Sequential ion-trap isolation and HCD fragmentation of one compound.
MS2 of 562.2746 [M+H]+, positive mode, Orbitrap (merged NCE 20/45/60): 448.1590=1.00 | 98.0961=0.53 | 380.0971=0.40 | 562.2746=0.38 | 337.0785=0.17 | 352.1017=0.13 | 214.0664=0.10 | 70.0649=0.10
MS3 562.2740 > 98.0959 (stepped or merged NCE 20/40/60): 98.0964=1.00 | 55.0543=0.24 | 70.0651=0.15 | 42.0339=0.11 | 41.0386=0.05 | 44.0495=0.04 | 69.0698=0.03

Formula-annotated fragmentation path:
C27H35F3N7O3+ -(C21H23F3N6O3)-> C6H12N+
{"formula": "C27H34F3N7O3", "class": "Organoheterocyclic compounds > Pyrimidodiazepines", "smiles": "COc1cc(C(=O)NC2CCN(C)CC2)c(F)cc1Nc1ncc2c(n1)N(C1CCCC1)CC(F)(F)C(=O)N2C"}
